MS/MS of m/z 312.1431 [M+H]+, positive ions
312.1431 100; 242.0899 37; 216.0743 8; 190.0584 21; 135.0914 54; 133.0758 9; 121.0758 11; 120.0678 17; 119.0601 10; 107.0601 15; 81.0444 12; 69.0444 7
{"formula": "C14H16F3N5", "rdbe": "8", "smiles": "Cc1cc(C(F)(F)F)nc(N2CCC(c3ncc[nH]3)CC2)n1", "instrument": "Orbitrap ID-X", "collision_energy": "NCE 20/45/60 merged"}
